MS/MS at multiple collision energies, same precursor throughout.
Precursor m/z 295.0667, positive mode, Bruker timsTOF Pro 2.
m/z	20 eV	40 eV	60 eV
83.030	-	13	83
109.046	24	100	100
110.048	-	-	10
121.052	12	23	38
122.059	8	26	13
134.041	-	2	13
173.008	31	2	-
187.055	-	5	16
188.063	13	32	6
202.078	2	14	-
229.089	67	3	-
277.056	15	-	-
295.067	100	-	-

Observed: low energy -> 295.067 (C12H12FN4O2S+) base peak; high energy -> 109.046 (C7H6F+) base peak.
{"adduct": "[M+H]+", "fragments": "277.056 C12H10FN4OS+, 173.008 C7H6FO2S+, 109.046 C7H6F+", "formula": "C12H11FN4O2S", "smiles": "Cc1ccc(S(=O)(=O)Nc2[nH]nc(C)c2C#N)cc1F"}
